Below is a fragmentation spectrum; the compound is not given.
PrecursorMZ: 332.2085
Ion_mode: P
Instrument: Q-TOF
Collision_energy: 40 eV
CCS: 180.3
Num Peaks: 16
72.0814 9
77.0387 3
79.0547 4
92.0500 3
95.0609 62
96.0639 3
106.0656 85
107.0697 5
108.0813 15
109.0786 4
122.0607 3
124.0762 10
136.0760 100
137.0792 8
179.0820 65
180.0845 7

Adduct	[M+H]+
Neutral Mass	331.2008
Formula	C17H25N5O2
Groups	methoxy, urea, pyridine, pyrazole
Smiles	CCCN(Cc1cnn(C)c1)C(=O)NCc1ccc(C)nc1OC
Name	1-[(2-methoxy-6-methylpyridin-3-yl)methyl]-3-[(1-methyl-1H-pyrazol-4-yl)methyl]-3-propylurea
